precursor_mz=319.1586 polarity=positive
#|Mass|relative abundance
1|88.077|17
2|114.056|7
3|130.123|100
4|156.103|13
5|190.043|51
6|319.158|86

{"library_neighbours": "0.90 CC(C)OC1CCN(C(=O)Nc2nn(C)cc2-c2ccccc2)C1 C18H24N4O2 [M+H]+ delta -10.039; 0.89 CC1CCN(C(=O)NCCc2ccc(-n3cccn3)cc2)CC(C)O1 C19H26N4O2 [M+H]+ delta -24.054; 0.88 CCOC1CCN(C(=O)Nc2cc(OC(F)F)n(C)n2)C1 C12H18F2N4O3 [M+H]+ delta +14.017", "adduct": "[M+H]+", "neutral_mass": "318.1503", "formula": "C13H20F2N4O3", "smiles": "CC1CCN(C(=O)Nc2cc(OC(F)F)n(C)n2)CC(C)O1", "instrument": "Bruker timsTOF Pro 2", "collision_energy": "20 eV", "ccs": "174.0"}
